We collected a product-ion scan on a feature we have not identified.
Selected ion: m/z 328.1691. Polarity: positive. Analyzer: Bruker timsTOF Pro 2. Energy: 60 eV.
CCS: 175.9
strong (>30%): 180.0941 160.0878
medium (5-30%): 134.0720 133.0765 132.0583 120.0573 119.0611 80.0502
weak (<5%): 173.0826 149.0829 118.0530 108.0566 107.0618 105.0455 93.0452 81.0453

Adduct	[M+H]+
Formula	C16H18FN7
Groups	aniline nitrogen; nitrile; pyrrolidine
Smiles	Cc1nnc(NCC2CC(F)CN2c2cccnn2)c(C#N)c1C
